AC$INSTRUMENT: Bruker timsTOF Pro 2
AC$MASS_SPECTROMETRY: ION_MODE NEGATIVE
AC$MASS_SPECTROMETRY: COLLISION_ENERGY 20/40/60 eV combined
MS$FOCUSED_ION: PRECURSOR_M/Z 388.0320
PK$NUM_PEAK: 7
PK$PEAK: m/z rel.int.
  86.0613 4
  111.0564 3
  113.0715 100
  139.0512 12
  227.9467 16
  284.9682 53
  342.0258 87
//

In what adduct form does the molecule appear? [M+HCOO]-
Composition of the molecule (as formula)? C13H15BrFN3O2
Elemental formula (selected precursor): C14H16BrFN3O4-
Canonical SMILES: C=CCNC(=O)CNC(=O)NCc1cc(F)cc(Br)c1
